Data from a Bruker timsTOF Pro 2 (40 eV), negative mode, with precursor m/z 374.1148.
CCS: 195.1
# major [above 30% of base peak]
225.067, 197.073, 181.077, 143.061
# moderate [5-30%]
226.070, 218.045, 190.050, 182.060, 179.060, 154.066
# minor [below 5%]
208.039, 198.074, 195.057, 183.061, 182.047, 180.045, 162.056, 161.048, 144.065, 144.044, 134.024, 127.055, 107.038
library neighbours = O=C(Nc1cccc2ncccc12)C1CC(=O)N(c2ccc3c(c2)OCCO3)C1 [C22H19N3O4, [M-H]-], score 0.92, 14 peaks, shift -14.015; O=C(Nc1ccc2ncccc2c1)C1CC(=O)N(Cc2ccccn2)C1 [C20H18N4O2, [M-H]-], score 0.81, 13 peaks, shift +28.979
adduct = [M-H]-
formula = C21H17N3O4
fragments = 225.067 C13H9N2O2-; 197.073 C12H9N2O-; 143.061 C9H7N2-
rdbe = 15
smiles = O=C(Nc1cccc2cnccc12)C1CC(=O)N(c2ccc3c(c2)OCO3)C1
name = 1-(1,3-dioxaindan-5-yl)-N-(isoquinolin-5-yl)-5-oxopyrrolidine-3-carboxamide
